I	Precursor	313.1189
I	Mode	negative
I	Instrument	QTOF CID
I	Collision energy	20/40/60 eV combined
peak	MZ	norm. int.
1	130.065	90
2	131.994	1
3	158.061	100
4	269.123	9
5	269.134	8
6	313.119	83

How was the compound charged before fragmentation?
[M-H]-
What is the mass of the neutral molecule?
314.1267
Give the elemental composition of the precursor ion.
C17H17N2O4-
Main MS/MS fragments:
269.134 C16H17N2O2-
Calculated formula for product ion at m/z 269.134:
C16H17N2O2-
Which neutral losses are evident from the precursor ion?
CO2 (carbon dioxide) to 269.134
Which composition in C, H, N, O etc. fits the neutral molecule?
C17H18N2O4
How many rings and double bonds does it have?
10
What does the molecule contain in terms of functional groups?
carboxylic acid, amide, benzene ring, pyrrolidine
Annotation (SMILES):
Cc1ccc(-c2ocnc2C(=O)N2CCC(C)(C(=O)O)C2)cc1
Identify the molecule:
3-methyl-1-[5-(4-methylphenyl)-1,3-oxazole-4-carbonyl]pyrrolidine-3-carboxylic acid
